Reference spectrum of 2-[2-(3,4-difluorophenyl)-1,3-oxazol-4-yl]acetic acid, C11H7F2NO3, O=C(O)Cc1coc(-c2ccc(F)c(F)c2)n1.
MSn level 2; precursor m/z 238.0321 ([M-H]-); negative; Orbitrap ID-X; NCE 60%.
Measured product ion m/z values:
big peaks, > 30 % | 55.018, 93.014 [C6H2F-], 113.020 [C6H3F2-]
mid-size peaks, 5–30 % | 98.003, 118.009, 138.015
small peaks, ≤ 5 % | 41.998, 52.019 [C3H2N-], 73.008 [C6H-], 100.019, 120.025, 134.040 [C8H5FN-]
